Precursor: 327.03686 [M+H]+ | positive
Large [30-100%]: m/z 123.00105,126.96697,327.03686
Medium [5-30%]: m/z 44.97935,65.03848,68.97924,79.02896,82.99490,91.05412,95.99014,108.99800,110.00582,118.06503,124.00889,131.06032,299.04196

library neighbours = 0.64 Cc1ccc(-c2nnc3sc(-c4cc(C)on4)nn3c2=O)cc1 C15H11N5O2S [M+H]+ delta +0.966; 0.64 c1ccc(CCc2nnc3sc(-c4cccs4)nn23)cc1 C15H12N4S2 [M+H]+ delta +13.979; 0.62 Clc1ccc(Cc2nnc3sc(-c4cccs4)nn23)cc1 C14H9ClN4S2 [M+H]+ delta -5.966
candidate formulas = C15H10N4OS2 (-0.1 ppm), C13H14Cl2F2O3 (+2.4 ppm), C9H7ClF4N6O (-3.1 ppm); 52 CHNOPSFCl formulas within 5 ppm
formula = C15H10N4OS2
precursor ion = C15H11N4OS2+
neutral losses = CO (carbon monoxide) to 299.04196
groups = benzene ring, thiophene
smiles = Cc1ccc(-c2nnc3sc(-c4cccs4)nn3c2=O)cc1
instrument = Orbitrap ID-X, MSn scans merged into one pseudo-MS2
collision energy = NCE 20/40/45/60 merged
